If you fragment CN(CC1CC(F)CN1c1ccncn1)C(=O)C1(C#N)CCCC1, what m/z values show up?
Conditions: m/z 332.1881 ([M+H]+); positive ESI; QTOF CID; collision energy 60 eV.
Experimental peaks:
++, 5-30%: [80.0495 94.0525 132.0595 167.0853 180.0934]
+++, above 30% of base peak: [67.0545 80.0370 82.0655 94.0651 96.0559 108.0557 120.0557 121.0638 133.0761 146.0716 160.0873]
Ion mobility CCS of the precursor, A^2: 172.5
